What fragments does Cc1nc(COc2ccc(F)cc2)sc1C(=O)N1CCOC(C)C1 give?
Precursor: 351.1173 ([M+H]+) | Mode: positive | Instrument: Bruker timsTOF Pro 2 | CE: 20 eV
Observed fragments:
	98.0606   104 <C5H8NO+>
	100.0763   30 <C5H10NO+>
	112.0219   41 <C5H6NS+>
	126.0554   61 <C6H8NO2+>
	140.0170   34 <C6H6NOS+>
	198.0590   21
	239.0854   999 <C11H15N2O2S+>
	240.0930   859 <C11H16N2O2S+>
	250.0336   84 <C12H9FNO2S+>
	351.1179   644 <C17H20FN2O3S+>
